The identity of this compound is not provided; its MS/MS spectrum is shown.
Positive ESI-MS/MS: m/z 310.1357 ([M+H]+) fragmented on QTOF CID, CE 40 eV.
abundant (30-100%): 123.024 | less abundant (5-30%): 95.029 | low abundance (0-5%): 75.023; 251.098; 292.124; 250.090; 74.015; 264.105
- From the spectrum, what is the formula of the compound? C18H16FN3O
- Elucidated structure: Cc1ccc(-n2cc(C)cn2)c(NC(=O)c2ccccc2F)c1
